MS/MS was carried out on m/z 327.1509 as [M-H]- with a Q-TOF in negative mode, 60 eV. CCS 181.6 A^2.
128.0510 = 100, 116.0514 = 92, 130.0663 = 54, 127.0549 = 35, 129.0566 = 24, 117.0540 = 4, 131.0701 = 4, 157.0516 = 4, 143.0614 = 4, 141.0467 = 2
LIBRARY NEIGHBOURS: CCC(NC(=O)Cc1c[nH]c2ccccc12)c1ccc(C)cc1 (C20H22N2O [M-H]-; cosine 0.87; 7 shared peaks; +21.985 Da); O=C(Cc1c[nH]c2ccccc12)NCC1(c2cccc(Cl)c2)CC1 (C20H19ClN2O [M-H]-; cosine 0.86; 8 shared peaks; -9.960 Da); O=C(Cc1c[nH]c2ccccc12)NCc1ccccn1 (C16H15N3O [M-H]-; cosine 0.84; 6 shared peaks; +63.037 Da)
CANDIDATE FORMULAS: C22H20N2O (+1.9 ppm), C20H25O2P (-3.2 ppm), C11H20N8O4 (-7.8 ppm); 41 CHNOPSFCl formulas within 10 ppm
FORMULA: C22H20N2O
GROUPS: amide; benzene ring; indole
SMILES: c1[nH]c2ccccc2c1CC(=O)NC(C)c1ccc2ccccc2c1
